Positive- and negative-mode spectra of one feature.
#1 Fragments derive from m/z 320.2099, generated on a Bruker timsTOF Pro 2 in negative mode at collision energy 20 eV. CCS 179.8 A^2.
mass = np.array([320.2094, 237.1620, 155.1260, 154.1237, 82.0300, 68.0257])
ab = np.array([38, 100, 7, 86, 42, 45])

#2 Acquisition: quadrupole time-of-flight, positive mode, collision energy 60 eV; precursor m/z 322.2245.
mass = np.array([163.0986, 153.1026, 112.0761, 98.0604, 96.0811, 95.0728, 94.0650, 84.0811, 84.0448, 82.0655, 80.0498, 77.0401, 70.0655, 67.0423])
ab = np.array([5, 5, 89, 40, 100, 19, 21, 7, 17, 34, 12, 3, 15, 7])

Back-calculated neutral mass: 321.2172 from 320.2099 as [M-H]-; 321.2172 from 322.2245 as [M+H]+.
From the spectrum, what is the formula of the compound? C16H27N5O2
Write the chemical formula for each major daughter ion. from the [M-H]- precursor, 237.1620 C13H21N2O2-; 154.1237 C9H16NO-; 82.0300 C4H4NO-; 68.0257 C2H2N3-
Tentative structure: CC1CCC(NC(=O)CN2CCC(O)(Cn3ccnn3)C2)CC1
What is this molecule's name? 2-{3-hydroxy-3-[(1H-1,2,3-triazol-1-yl)methyl]pyrrolidin-1-yl}-N-(4-methylcyclohexyl)acetamide
